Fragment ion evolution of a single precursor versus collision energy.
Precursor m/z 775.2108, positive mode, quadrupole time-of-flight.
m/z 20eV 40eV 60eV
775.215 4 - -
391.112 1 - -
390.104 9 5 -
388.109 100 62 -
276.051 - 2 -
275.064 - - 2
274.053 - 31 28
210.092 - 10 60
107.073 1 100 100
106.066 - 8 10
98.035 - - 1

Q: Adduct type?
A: [2M+H]+
Q: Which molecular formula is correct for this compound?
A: C17H17N5O4S
Q: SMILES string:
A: Cc1ccc(NS(=O)(=O)c2ccc(C(=O)NCc3n[nH]c(=O)[nH]3)cc2)cc1
